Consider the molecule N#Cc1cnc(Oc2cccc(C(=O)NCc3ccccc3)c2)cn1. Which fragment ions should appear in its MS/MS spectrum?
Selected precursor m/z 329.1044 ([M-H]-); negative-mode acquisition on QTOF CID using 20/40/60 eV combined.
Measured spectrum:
329.1045 <1000> (C19H13N4O2-) / 302.0931 <229> (C18H12N3O2-) / 299.0947 <89> / 275.0829 <184> / 250.0878 <103> / 238.0484 <145> (C12H6N4O2-) / 237.0421 <174> (C12H5N4O2-) / 235.0636 <60> (C13H7N4O-) / 223.0381 <175> (C12H5N3O2-) / 222.0309 <308> (C12H4N3O2-) / 196.0515 <129> (C11H6N3O-) / 194.0358 <203> (C11H4N3O-) / 169.0411 <58> (C10H5N2O-) / 166.0410 <108> (C10H4N3-) / 120.0209 <413> (C5H2N3O-) / 118.0297 <76> (C7H4NO-) / 117.0209 <59> / 116.0254 <152> / 92.0256 <116> (C4H2N3-)
